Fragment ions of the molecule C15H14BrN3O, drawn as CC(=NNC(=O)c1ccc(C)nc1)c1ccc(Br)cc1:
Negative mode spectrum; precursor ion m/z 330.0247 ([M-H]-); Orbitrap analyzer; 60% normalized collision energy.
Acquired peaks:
- 30-100%: 78.918 [Br-]
- 5-30%: 41.998 [CNO-] 92.050 [C6H6N-] 312.013 [C15H11BrN3-]
